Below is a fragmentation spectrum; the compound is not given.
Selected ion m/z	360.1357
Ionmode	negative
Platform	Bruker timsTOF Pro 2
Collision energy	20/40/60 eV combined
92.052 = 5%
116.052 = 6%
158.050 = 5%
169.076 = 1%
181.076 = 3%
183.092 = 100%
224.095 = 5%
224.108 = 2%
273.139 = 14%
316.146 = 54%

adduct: [M-H]-
formula: C21H19N3O3
smiles: O=C(NC(C(=O)O)c1ccccc1)c1nn(-c2ccccc2)c2c1CCC2
